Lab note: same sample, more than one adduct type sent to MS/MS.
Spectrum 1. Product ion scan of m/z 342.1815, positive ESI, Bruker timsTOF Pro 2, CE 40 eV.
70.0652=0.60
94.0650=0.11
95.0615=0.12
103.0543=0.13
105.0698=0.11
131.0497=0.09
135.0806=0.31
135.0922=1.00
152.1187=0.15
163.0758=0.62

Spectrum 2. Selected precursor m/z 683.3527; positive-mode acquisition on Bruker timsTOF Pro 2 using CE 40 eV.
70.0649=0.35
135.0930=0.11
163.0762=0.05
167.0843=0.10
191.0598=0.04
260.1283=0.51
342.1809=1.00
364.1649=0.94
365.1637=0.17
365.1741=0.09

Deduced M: 341.1742 from 342.1815 as [M+H]+, 341.1727 from 683.3527 as [2M+H]+.
1. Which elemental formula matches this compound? C19H23N3O3
2. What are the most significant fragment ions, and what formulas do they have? from the [2M+H]+ precursor, 342.1809 C19H24N3O3+; 260.1283 C15H18NO3+; 163.0762 C10H11O2+; 135.0930 C8H11N2+; 70.0649 C4H8N+
3. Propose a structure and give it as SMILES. COc1cccc2c1OCC(C(=O)N1CCCC1c1cnn(C)c1)C2
